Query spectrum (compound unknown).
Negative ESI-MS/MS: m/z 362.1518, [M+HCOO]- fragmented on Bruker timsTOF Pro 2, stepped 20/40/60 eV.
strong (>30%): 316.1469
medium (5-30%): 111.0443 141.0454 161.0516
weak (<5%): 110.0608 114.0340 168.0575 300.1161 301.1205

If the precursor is [M+HCOO]-, then M = 362.1518 - 44.9982 = 317.1536 Da.
30 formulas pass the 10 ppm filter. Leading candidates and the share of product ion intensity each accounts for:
C17H20FN3O2 -1.1 ppm, 100%
C10H20FN9S -3.3 ppm, 100%
C12H23N5O3S +4.5 ppm, 99%
C13H16FN9 +7.3 ppm, 100%
C17H23N3OS -8.2 ppm, 98%
Fragment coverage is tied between C17H20FN3O2 and C13H16FN9; the assignment is C17H20FN3O2 (-1.1 ppm, RDBE 9).
Which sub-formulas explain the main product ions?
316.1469 C17H19FN3O2-, loss of formic acid from the adduct (CH2O2)
161.0516 C9H6FN2-, loss of C9H15NO4
141.0454 C9H5N2-, loss of C9H16FNO4
114.0340 C8H4N-, loss of C10H17FN2O4
111.0443 C6H7O2-, loss of C12H14FN3O2
110.0608 C6H8NO-, loss of C12H13FN2O3
Substructure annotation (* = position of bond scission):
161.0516 *c1ccc(-n2cccn2)c(F)c1
141.0454 *c1ccc(-n2cccn2)c(*)c1
111.0443 *C(=O)C1CC(C)(O)C1
110.0608 *NC(=O)C1CC(*)(C)C1
Spectrum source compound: CC(NC(=O)C1CC(C)(O)C1)c1ccc(-n2cccn2)c(F)c1, C17H20FN3O2.
